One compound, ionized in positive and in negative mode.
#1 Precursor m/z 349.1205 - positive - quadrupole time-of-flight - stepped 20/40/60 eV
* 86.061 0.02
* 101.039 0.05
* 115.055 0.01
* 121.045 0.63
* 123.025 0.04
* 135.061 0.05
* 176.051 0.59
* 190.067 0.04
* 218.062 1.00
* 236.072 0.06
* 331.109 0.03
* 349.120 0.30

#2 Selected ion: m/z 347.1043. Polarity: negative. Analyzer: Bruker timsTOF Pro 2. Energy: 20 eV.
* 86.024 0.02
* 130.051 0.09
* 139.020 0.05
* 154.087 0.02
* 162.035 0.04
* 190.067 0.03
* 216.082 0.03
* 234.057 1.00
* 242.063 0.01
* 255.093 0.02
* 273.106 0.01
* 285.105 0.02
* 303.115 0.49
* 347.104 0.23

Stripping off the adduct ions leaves 348.1132 from 349.1205 as [M+H]+, 348.1116 from 347.1043 as [M-H]-.
Formula: C17H17FN2O5
Fragments: from the [M-H]- precursor, 303.115 C16H16FN2O3-; 130.051 C5H8NO3-
Smiles: O=C(O)C1COCCN1C(=O)CCc1ncc(-c2ccc(F)cc2)o1
Name: 4-{3-[5-(4-fluorophenyl)-1,3-oxazol-2-yl]propanoyl}morpholine-3-carboxylic acid
